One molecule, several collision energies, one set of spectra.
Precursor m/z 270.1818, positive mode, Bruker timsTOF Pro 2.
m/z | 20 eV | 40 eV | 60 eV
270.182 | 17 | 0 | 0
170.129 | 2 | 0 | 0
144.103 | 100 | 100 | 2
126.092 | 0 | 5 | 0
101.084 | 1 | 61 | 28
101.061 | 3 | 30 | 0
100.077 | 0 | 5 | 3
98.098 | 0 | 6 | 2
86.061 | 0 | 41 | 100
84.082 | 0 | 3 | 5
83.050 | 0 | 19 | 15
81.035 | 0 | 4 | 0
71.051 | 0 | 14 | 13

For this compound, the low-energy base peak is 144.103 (C7H14NO2+) and the high-energy base peak is 86.061 (C4H8NO+).
Adduct: [M+H]+
Fragments: 144.103 C7H14NO2+; 101.084 C5H11NO+; 101.061 C5H9O2+; 86.061 C4H8NO+; 83.050 C5H7O+; 71.051 C4H7O+
Formula: C13H23N3O3
Smiles: CN(Cc1noc(C(C)(C)C)n1)C1(CO)CCOC1
